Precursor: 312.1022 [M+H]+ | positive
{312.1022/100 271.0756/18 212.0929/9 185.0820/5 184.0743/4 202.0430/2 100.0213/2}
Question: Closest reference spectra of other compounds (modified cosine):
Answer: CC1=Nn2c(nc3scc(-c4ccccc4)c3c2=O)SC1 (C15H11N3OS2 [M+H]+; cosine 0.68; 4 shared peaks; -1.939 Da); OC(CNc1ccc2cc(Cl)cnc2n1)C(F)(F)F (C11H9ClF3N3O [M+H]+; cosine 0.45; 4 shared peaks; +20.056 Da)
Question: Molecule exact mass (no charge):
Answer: 311.0953
Question: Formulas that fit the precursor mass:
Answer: C14H13N7S (-1.3 ppm), C8H12F3N7O3 (-1.4 ppm), C9H16F2N5O3P (-3.1 ppm), C11H19F2N3OS2 (+3.7 ppm), C12H19ClFNO5 (+4.3 ppm); 24 CHNOPSFCl formulas within 5 ppm
Question: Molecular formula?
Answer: C14H13N7S
Question: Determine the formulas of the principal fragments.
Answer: 271.0756 C12H11N6S+
Question: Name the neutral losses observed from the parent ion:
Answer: C2H3N (acetonitrile) to 271.0756
Question: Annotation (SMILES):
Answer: c1(-n2ncc(-c3nnc4n3N=C(C)CS4)c2N)ccccc1
Question: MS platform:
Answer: Orbitrap ID-X
Question: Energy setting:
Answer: NCE 20%
